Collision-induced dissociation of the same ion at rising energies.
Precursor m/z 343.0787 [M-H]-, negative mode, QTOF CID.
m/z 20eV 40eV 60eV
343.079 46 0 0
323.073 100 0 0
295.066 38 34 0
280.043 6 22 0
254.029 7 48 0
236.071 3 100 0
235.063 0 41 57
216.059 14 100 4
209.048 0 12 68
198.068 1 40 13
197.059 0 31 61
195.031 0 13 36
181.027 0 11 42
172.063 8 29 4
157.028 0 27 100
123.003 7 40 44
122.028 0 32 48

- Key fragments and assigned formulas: 323.073 C15H11N6OS-, 209.048 C11H5N4O-, 172.063 C8H6N5-
- Write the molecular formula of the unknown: C15H13FN6OS
- What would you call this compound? N-[5-(5-cyclopropyl-1H-1,2,3,4-tetrazol-1-yl)-2-fluorophenyl]-2-methyl-1,3-thiazole-5-carboxamide
- Give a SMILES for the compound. Cc1ncc(C(=O)Nc2cc(-n3nnnc3C3CC3)ccc2F)s1
